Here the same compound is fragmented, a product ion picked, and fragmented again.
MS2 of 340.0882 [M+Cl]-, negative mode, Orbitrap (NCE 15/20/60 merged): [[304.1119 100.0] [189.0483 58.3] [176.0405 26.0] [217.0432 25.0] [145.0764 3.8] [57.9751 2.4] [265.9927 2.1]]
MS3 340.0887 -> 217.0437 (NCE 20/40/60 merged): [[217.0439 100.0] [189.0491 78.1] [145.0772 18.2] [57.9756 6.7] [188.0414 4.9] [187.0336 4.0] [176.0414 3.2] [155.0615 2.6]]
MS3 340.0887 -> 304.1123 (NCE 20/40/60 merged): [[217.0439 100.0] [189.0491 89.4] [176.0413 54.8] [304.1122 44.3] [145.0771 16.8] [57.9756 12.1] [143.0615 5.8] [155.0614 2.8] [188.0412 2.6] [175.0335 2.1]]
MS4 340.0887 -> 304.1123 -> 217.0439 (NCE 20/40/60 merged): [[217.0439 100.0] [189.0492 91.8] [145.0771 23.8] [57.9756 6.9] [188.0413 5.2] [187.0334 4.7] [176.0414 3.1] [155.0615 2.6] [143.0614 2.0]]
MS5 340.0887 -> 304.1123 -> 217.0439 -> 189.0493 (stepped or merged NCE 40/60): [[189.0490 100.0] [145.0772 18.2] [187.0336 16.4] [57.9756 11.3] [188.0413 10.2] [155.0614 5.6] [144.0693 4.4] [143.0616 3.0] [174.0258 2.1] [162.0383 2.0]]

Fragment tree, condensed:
C15H19ClN3O2S- -(C4H10ClNO)-> C11H9N2OS-
C15H19ClN3O2S- -(ClH)-> C15H18N3O2S- -(C4H9NO)-> C11H9N2OS- -(CO)-> C10H9N2S-
- Formula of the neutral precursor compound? C15H19N3O2S
- Tentative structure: Cc1ccc2[nH]c(SCC(=O)N3CCOCC3)nc2c1C
